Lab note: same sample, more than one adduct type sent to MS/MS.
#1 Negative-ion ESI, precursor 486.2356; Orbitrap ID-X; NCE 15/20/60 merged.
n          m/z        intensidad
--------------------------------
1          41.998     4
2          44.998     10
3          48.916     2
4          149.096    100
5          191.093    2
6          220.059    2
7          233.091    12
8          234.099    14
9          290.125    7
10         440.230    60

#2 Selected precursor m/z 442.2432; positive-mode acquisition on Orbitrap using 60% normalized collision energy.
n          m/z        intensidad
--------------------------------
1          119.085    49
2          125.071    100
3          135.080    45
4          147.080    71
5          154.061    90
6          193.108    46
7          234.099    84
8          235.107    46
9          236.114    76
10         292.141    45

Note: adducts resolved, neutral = 441.2374 from 486.2356 as [M+HCOO]-, 441.2359 from 442.2432 as [M+H]+.
Formula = C23H31N5O4
Fragments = from the [M+HCOO]- precursor, 440.230 C23H30N5O4-; 290.125 C13H16N5O3-; 41.998 CNO-
Smiles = Cc1ccc(C(C)C)c(OCC(O)Cn2c(N3CCCC3)nc3c2c(=O)[nH]c(=O)n3C)c1
